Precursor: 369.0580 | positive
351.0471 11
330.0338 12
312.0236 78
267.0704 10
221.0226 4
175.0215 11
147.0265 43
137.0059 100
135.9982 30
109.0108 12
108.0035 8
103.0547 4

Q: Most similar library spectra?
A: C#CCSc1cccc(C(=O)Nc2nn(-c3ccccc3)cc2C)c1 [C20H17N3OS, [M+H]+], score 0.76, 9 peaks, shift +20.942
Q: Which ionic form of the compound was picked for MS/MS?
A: [M+H]+
Q: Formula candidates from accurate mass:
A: C18H13ClN4OS (+2.3 ppm), C12H14F6O4S (-2.7 ppm), C17H13N4O2PS (+2.8 ppm), C13H15F3N2O3S2 (+8.4 ppm), C13H18Cl2N2O6 (-9.4 ppm); 180 CHNOPSFCl formulas within 10 ppm
Q: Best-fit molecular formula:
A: C18H13ClN4OS
Q: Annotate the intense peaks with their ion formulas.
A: 351.0471 C18H12ClN4S+; 330.0338 C15H11ClN4OS+; 267.0704 C14H11N4S+; 175.0215 C10H7OS+; 147.0265 C9H7S+; 137.0059 C7H5OS+; 109.0108 C6H5S+; 108.0035 C6H4S+
Q: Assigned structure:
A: C#CCSc1cccc(C(=O)Nc2ccn(-c3ncccc3Cl)n2)c1
Q: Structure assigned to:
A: N-[1-(3-chloropyridin-2-yl)-1H-pyrazol-3-yl]-3-(prop-2-yn-1-ylsulfanyl)benzamide
Q: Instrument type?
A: Bruker timsTOF Pro 2
Q: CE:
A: 40 eV
Q: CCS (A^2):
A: 189.5
